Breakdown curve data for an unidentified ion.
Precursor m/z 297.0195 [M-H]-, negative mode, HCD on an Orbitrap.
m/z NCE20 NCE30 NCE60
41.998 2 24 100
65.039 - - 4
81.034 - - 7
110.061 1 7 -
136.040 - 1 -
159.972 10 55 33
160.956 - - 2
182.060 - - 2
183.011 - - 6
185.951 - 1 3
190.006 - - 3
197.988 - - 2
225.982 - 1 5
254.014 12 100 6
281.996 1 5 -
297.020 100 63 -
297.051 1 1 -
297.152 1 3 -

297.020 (C13H11Cl2N2O2-) dominates at low energy and 41.998 (CNO-) at high energy.
Q: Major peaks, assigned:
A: 254.014 C12H10Cl2NO-, 159.972 C6H4Cl2N-, 41.998 CNO-
Q: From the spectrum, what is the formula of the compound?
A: C13H12Cl2N2O2
Q: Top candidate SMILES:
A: CC1(C2CC2)NC(=O)N(c2cc(Cl)cc(Cl)c2)C1=O
